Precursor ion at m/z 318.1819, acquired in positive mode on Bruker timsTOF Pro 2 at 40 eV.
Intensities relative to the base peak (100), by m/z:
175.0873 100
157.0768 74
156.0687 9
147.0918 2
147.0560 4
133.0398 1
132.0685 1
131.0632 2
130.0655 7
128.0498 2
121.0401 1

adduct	[M+H]+
neutral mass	317.1739
candidate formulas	C17H23N3O3 (+2.2 ppm), C16H28ClNO3 (-3.6 ppm), C14H27N3O3S (-8.5 ppm), C12H21F2N7O (-9.3 ppm); 22 CHNOPSFCl formulas within 10 ppm
formula	C17H23N3O3
precursor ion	C17H24N3O3+
fragments	175.0873 C10H11N2O+, 157.0768 C10H9N2+, 156.0687 C10H8N2+, 147.0560 C8H7N2O+, 130.0655 C9H8N+
rdbe	8
smiles	O=C(NC1CCC(C(=O)O)CC1)c1cccnc1N1CCCC1
name	4-[2-(pyrrolidin-1-yl)pyridine-3-amido]cyclohexane-1-carboxylic acid
